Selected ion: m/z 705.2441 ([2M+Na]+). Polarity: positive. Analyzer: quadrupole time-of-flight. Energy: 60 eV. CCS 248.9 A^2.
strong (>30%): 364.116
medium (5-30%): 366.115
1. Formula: C14H22F3NO3S
